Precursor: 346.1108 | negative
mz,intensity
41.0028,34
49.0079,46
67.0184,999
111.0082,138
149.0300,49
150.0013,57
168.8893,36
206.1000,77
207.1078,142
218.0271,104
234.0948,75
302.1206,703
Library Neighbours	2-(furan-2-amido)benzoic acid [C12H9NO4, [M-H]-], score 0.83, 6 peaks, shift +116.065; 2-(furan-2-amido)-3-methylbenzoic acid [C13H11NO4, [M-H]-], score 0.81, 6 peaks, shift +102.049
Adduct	[M-H]-
Candidate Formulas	C19H22FNS2 (+0.9 ppm), C18H21NO4S (-3.0 ppm), C15H23Cl2N3O2 (+3.9 ppm), C16H20F3NO2S (+4.0 ppm); 36 CHNOPSFCl formulas within 5 ppm
Formula	C18H21NO4S
Fragments	302.1206 C17H20NO2S-, 218.0271 C11H8NO2S-, 67.0184 C4H3O-
Groups	carboxylic acid, amide, furan, thiophene
Smiles	CC(C)(C)C1CCc2c(sc(NC(=O)c3ccco3)c2C(=O)O)C1
Name	CaCCinh-A01
Instrument	Orbitrap ID-X
Collision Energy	NCE 45%
